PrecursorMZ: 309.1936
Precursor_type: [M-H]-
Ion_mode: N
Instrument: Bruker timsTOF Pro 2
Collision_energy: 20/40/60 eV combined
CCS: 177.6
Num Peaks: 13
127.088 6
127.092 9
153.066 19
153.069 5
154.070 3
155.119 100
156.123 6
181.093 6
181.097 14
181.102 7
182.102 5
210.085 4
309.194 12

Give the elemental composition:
C15H26N4O3
Predicted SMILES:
O=C(CNC(=O)NCCNC(=O)C1CC1)NC1CCCCC1
